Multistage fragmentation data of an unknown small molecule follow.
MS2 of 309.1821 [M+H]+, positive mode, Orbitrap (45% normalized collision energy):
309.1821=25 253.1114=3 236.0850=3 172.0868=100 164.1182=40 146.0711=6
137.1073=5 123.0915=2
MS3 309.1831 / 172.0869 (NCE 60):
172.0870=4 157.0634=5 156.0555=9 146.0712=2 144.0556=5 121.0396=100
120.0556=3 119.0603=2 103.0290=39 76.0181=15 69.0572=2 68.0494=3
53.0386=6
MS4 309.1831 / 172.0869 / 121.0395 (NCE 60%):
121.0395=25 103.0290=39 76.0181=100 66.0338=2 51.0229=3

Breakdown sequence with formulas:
C17H21N6+, minus C7H11N3 gives C10H10N3+
Question: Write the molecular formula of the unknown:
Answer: C17H20N6
Question: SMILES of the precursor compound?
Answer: CCc1cc(N2CCN(c3cc(C#N)ccn3)CC2)nc(C)n1
